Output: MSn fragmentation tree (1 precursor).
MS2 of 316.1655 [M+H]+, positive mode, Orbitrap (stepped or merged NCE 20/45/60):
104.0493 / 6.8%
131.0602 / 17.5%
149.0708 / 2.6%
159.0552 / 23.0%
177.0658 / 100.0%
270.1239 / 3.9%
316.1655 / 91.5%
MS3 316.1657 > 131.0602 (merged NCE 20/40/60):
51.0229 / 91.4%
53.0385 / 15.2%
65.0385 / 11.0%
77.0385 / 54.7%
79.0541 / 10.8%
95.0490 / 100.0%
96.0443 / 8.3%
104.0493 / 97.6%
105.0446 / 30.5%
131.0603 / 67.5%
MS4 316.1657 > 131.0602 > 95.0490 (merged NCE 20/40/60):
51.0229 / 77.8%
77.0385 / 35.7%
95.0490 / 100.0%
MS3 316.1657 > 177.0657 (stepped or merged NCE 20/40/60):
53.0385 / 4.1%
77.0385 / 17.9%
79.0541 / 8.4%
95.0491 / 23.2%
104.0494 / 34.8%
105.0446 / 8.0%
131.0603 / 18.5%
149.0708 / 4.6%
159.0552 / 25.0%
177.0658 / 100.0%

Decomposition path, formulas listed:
C17H22N3O3+ -(C9H15NO3)-> C8H7N2+
{"formula": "C17H21N3O3", "smiles": "CCOC(=O)C1CCN(C(=O)c2cn3cc(C)ccc3n2)CC1"}
